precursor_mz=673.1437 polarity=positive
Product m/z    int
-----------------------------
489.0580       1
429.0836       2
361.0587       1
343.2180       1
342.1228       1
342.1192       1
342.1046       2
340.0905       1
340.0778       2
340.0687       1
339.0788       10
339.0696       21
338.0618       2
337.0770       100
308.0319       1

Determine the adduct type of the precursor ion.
[2M+H]+
Formula:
C16H14ClFN2O3
MS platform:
Bruker timsTOF Pro 2
CE:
20 eV
Collision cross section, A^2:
241.7
